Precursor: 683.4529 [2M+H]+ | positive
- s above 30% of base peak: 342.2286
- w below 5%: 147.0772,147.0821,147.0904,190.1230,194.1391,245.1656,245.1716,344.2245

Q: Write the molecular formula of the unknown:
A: C19H27N5O
Q: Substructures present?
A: amide; tertiary amine; benzene ring; piperazine
Q: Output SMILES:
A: CCc1nc(CN2CCN(C(=O)c3ccc(C(C)C)cc3)CC2)n[nH]1
Q: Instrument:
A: Bruker timsTOF Pro 2
Q: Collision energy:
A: 40 eV
Q: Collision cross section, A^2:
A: 278.1
